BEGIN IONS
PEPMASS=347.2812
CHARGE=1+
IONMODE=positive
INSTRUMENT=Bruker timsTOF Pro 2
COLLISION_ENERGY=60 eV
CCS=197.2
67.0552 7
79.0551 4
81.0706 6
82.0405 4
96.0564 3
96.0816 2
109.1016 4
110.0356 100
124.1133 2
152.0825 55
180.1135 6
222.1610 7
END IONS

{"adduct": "[M+H]+", "neutral_mass": "346.2733", "precursor_ion": "C20H35N4O+", "fragments": "222.1610 C12H20N3O+; 152.0825 C7H10N3O+; 67.0552 C5H7+", "formula": "C20H34N4O", "rdbe": "6", "groups": "urea; pyrrolidine; pyrazole", "smiles": "CC(C)CCn1ncc(NC(=O)N2CCCC2C2CCC2)c1C(C)C"}
